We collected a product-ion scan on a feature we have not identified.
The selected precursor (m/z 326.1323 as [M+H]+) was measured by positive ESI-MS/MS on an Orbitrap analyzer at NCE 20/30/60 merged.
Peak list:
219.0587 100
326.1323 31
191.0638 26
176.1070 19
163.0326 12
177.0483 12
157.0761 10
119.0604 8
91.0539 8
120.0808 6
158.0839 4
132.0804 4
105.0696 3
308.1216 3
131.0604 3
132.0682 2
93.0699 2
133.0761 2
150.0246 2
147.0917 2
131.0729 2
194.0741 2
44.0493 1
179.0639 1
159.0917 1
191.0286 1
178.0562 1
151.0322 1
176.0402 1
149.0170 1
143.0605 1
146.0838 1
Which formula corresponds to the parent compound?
C18H19N3OS
SMILES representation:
CCn1c(SCC(=O)Nc2ccc(C)cc2)nc2ccccc21
